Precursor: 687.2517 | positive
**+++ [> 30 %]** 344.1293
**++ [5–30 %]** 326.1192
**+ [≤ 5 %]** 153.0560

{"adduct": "[2M+H]+", "formula": "C19H18FNO4", "groups": "carboxylic acid, amide, methoxy, benzene ring, aryl fluoride", "name": "5-({[2-(4-fluorophenyl)cyclopropyl]formamido}methyl)-2-methoxybenzoic acid", "smiles": "COc1ccc(CNC(=O)C2CC2c2ccc(F)cc2)cc1C(=O)O", "instrument": "Bruker timsTOF Pro 2", "collision_energy": "20 eV", "ccs": "246.2"}
